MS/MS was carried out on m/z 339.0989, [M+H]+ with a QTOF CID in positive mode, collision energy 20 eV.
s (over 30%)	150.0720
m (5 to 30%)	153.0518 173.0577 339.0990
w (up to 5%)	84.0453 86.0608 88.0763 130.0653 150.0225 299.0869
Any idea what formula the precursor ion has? C13H18F3N2O3S+
Formula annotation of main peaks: 173.0577 C9H8F3+, 150.0225 C4H8NO3S+, 88.0763 C4H10NO+
Give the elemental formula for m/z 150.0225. C4H8NO3S+
Which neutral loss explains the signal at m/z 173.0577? C4H10N2O3S
Anyone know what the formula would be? C13H17F3N2O3S
What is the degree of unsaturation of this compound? 5
Functional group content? sulfonamide, benzene ring, morpholine, trifluoromethyl
Connectivity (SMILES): O=S(=O)(NCCc1ccccc1C(F)(F)F)N1CCOCC1
Name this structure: N-{2-[2-(trifluoromethyl)phenyl]ethyl}morpholine-4-sulfonamide
